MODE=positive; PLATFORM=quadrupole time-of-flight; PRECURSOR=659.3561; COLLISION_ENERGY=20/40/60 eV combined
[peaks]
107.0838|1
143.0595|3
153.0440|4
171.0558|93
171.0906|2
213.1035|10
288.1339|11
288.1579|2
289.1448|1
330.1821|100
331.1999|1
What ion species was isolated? [2M+H]+
What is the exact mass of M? 329.1739
Neutral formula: C18H23N3O3
Write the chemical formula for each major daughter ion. 330.1821 C18H24N3O3+, 288.1339 C15H18N3O3+, 171.0558 C10H7N2O+
Deduced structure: CC(C)OCC1CN(C(=O)c2ccccc2-c2cn[nH]c2)CCO1
Which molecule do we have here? 2-[(propan-2-yloxy)methyl]-4-[2-(1H-pyrazol-4-yl)benzoyl]morpholine
